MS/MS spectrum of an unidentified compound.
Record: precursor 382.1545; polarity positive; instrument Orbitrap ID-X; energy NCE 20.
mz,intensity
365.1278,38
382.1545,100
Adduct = [M+H]+
Neutral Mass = 381.1477
Precursor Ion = C24H20N3O2+
Fragments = 365.1278 C24H17N2O2+
Neutral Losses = H3N (ammonia) to 365.1278
Formula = C24H19N3O2
Rdbe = 17
Groups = amide; benzene ring; pyridine
Smiles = C(N)(=O)c1ccccc1NC(=O)c1cc(-c2ccc(C)cc2)nc2ccccc12
